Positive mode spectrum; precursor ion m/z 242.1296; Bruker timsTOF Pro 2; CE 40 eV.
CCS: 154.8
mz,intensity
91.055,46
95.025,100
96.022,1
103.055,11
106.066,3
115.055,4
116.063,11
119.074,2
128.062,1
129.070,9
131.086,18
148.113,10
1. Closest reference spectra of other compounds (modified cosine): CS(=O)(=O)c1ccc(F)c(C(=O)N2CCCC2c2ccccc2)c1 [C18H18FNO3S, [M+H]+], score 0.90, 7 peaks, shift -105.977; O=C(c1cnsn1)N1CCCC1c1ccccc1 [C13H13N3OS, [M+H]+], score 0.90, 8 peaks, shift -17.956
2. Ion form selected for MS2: [M+H]+
3. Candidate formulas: C6H17ClFN7 (+2.2 ppm), C14H15N3O (+3.4 ppm), C7H12FN9 (+9.8 ppm); 11 CHNOPSFCl formulas within 10 ppm
4. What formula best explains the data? C14H15N3O
5. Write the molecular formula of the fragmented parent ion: C14H16N3O+
6. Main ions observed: 148.113 C10H14N+; 131.086 C10H11+; 129.070 C10H9+; 116.063 C9H8+; 115.055 C9H7+; 103.055 C8H7+; 95.025 C4H3N2O+; 91.055 C7H7+
7. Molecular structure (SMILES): O=C(NCC1(c2ccccc2)CC1)c1cc[nH]n1
8. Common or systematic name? N-[(1-phenylcyclopropyl)methyl]-1H-pyrazole-3-carboxamide
